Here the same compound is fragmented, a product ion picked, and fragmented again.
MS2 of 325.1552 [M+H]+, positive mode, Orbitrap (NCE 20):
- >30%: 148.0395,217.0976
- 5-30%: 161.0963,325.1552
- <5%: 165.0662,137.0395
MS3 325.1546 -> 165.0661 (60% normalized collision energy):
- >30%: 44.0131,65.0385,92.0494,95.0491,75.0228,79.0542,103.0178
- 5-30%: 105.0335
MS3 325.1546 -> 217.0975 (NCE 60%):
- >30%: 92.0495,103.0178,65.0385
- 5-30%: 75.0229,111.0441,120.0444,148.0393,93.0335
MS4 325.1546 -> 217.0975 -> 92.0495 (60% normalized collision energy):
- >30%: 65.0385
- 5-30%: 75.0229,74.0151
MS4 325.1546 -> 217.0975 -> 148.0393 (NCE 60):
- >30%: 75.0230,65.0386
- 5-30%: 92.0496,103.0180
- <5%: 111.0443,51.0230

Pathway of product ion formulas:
C19H21N2O3+ -(C11H12O)-> C8H9N2O2+
C19H21N2O3+ -(C7H8O)-> C12H13N2O2+ -(C6H7NO2)-> C6H6N+
C19H21N2O3+ -(C7H8O)-> C12H13N2O2+ -(C4H7N)-> C8H6NO2+
Based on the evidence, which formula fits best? C19H20N2O3
What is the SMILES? COc1ccccc1C1CCCN1C(=O)c1cccc(C(N)=O)c1
